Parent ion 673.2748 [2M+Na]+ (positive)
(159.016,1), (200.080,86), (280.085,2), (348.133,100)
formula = C18H19N3O3
precursor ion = C36H38N6NaO6+
smiles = COc1ccccc1CC(=O)Nc1ncccc1OCCCC#N
instrument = Bruker timsTOF Pro 2
collision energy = 60 eV
ccs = 255.1
